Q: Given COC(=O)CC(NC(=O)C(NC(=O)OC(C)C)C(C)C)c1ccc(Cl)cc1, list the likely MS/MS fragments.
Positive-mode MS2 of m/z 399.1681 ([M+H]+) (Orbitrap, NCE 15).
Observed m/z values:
Peak m/z  int (%)   annotation
72.081    6         C4H10N+
98.060    2         C5H8NO+
116.070   100       C5H10NO2+
117.102   11        C5H13N2O+
140.026   2         C7H7ClN+
144.065   43        C6H10NO3+
155.026   20        C8H8ClO+
158.117   13        C8H16NO2+
165.010   3         C9H6ClO+
186.113   24        C9H16NO3+
197.036   22        C10H10ClO2+
203.139   11        C9H19N2O3+
214.063   54        C10H13ClNO2+
313.132   29        C15H22ClN2O3+
367.142   3         C18H24ClN2O4+
399.169   8         C19H28ClN2O5+
